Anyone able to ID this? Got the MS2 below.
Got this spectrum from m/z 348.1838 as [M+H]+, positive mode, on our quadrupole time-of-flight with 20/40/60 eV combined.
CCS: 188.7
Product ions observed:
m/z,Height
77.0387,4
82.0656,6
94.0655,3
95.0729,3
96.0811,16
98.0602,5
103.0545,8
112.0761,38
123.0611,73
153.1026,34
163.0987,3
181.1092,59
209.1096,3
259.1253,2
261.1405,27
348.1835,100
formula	C17H22FN5O2
smiles	Cc1ccc(CNC(=O)CN2CCC(O)(Cn3ccnn3)C2)cc1F
